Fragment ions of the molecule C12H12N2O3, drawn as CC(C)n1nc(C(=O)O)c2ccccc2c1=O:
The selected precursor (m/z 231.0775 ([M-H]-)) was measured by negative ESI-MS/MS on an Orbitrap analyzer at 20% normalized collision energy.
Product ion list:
'102.035','1.00'; '146.024','0.06'; '187.087','0.24' (C11H11N2O-)
